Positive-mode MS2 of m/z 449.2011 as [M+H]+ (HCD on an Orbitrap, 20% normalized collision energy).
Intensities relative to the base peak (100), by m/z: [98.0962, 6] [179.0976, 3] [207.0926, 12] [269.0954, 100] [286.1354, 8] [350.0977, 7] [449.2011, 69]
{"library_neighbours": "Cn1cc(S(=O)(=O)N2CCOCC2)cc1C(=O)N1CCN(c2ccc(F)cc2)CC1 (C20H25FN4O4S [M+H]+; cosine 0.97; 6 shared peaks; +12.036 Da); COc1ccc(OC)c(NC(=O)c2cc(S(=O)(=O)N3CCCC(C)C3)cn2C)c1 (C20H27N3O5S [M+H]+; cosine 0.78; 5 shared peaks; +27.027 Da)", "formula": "C22H29FN4O3S", "precursor_ion": "C22H30FN4O3S+", "fragments": "350.0977 C16H17FN3O3S+, 286.1354 C16H17FN3O+, 269.0954 C12H17N2O3S+, 207.0926 C11H12FN2O+, 98.0962 C6H12N+", "name": "1-(2-FLUOROPHENYL)-4-{1-METHYL-4-[(4-METHYLPIPERIDIN-1-YL)SULFONYL]-1H-PYRROLE-2-CARBONYL}PIPERAZINE", "smiles": "CC1CCN(S(=O)(=O)c2cc(C(=O)N3CCN(c4ccccc4F)CC3)n(C)c2)CC1"}
